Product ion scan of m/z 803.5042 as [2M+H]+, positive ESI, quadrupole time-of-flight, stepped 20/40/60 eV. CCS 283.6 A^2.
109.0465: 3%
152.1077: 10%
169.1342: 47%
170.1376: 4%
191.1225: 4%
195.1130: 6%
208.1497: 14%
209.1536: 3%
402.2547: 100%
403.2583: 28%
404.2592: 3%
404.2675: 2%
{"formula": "C23H32FN3O2", "fragments": "402.2547 C23H33FN3O2+; 208.1497 C13H19FN+; 169.1342 C9H17N2O+", "smiles": "O=C(NCC1(c2cccc(F)c2)CCCCC1)NC1CCN(C(=O)C2CC2)CC1"}
